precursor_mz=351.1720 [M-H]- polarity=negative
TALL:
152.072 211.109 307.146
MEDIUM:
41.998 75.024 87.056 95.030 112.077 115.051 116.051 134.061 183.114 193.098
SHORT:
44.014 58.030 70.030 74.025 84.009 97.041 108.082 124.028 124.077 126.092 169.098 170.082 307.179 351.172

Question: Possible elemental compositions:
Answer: C14H24N8OS (-0.3 ppm), C12H26FN6O3P (+1.3 ppm), C18H25FN2O4 (-1.6 ppm); 24 CHNOPSFCl formulas within 5 ppm
Question: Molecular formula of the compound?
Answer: C18H25FN2O4
Question: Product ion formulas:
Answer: 307.146 C16H20FN2O3-, 211.109 C10H15N2O3-, 193.098 C10H13N2O2-, 152.072 C8H10NO2-, 115.051 C4H7N2O2-, 112.077 C6H10NO-, 95.030 C6H4F-, 87.056 C3H7N2O-
Question: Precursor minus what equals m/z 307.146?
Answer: C2H4O
Question: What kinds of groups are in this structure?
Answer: amide; alcohol; benzene ring; aryl fluoride
Question: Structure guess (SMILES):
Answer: C1CCC(C(=O)NC(C(=O)NCC(O)c2ccccc2F)C(C)O)C1
Question: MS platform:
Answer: Orbitrap ID-X, MSn scans merged into one pseudo-MS2
Question: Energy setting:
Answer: NCE 15/20/40/60 merged
